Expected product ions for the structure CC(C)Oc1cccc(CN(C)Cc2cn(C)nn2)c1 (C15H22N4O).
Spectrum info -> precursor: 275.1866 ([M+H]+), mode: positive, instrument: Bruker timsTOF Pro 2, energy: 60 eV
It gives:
Major:
77.0386 [C6H5+], 107.0496 [C7H7O+]
Moderate:
79.0542 [C6H7+]
Minor:
91.0547 [C7H7+]
